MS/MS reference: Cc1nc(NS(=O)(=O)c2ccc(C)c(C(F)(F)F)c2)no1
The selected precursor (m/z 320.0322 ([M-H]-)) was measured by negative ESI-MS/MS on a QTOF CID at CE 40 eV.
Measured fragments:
159.043 100
175.038 2
223.005 21
263.011 10
CCS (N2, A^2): 165.5
